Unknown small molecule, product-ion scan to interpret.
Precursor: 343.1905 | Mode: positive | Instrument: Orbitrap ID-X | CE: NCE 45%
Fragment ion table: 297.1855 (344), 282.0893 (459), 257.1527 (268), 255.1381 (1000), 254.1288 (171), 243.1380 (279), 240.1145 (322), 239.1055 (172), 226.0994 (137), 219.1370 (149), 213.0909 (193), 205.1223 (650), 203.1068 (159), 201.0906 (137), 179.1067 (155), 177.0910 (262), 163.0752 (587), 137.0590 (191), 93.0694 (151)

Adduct [M+H]+ -> M = 343.1905 - 1.0073 = 342.1832 Da
20 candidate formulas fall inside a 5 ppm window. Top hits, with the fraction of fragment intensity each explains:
C21H26O4 +0.3 ppm, 86%
C14H26N6O2S -1.7 ppm, 84%
C14H23FN6O3 +4.8 ppm, 80%
Tie-break: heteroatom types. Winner C21H26O4 (+0.3 ppm, RDBE 9); runner-up C14H26N6O2S needs more element kinds.
Fragment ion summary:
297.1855 C20H25O2+, loss of formic acid (or H2O + CO) (CH2O2)
257.1527 C17H21O2+, loss of C4H6O2
255.1381 C17H19O2+, loss of C4H8O2
243.1380 C16H19O2+, loss of C5H8O2
240.1145 C16H16O2+, loss of C5H11O2
205.1223 C13H17O2+, loss of C8H10O2
163.0752 C10H11O2+, loss of C11H16O2
Organisms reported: Tripterygium wilfordii, Tripterygium hypoglaucum
Result: Neotriptophenolide | C21H26O4 | COc1c(C(C)C)cc(O)c2c1CCC1C3=C(CCC21C)C(=O)OC3
